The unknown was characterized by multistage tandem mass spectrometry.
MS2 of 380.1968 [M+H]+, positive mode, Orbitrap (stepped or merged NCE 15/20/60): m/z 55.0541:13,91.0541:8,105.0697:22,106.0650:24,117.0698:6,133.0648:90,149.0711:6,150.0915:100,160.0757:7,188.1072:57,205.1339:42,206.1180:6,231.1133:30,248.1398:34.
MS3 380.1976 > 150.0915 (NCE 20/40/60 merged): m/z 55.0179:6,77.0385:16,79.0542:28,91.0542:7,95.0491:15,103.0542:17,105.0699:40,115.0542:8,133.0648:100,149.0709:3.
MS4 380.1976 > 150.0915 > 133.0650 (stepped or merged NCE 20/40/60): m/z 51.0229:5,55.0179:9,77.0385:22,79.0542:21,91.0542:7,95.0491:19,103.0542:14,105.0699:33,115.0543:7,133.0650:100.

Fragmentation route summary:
C22H26N3O3+ -(C13H14N2O2)-> C9H12NO+ -(H3N)-> C9H9O+
Formula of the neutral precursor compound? C22H25N3O3. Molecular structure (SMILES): O=C(NCc1cccc(NC(=O)C2CCC2)c1)NC1c2ccccc2CC1O. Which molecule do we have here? N-[3-({[(2-hydroxy-2,3-dihydro-1H-inden-1-yl)carbamoyl]amino}methyl)phenyl]cyclobutanecarboxamide.
